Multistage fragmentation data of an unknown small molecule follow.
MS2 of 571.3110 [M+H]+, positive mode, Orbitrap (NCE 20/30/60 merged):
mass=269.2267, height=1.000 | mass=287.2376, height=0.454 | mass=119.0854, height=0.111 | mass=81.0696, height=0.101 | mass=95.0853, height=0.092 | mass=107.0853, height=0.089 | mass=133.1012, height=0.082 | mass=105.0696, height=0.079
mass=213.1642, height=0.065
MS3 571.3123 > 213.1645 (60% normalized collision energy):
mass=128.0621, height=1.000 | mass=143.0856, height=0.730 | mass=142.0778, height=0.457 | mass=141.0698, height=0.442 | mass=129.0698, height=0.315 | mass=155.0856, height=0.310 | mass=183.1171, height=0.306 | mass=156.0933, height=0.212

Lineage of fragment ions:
C29H47O11+ -(C13H26O11)-> C16H21+
1. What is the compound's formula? C29H46O11
2. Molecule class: Terpene glycosides
3. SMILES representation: C(C=C(C)CCC1C(=C)C(OC2OC(CO)C(O)C(O)C2O)CC2C(C)(C)C(O)CCC12C)OC(=O)CC(=O)O
